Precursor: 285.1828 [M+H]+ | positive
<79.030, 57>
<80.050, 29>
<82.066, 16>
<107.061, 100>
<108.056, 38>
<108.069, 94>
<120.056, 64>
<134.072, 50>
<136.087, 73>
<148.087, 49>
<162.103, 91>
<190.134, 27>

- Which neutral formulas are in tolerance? C15H20N6 (+2.0 ppm), C12H26F2N2OS (+7.5 ppm), C10H26FN4O2P (-7.8 ppm), C9H25ClN6O2 (+9.8 ppm); 14 CHNOPSFCl formulas within 10 ppm
- Top-ranked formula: C15H20N6
- Fragment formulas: 162.103 C9H12N3+, 136.087 C7H10N3+, 120.056 C6H6N3+, 108.069 C6H8N2+, 107.061 C6H7N2+
- SMILES: Cc1cc(N2CCCC(Nc3cnccn3)C2)nc(C)n1
- Name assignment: N-[1-(2,6-dimethylpyrimidin-4-yl)piperidin-3-yl]pyrazin-2-amine
- Instrument: Bruker timsTOF Pro 2
- Collision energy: 60 eV
- Collision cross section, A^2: 166.7
